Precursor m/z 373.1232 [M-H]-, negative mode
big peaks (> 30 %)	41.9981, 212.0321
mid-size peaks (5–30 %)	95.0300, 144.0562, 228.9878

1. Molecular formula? C17H16F2N6O2
2. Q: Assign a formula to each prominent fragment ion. 144.0562 C8H6N3-, 95.0300 C6H4F-, 41.9981 CNO-
3. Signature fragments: 41.9981 = cyanate
4. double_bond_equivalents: 12
5. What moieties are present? alcohol, urea, benzene ring, aryl fluoride
6. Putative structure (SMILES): Cc1nnnn1-c1cc(NC(=O)NCC(O)c2ccc(F)cc2)ccc1F
7. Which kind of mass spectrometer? Orbitrap ID-X
8. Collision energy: 60% (normalized)
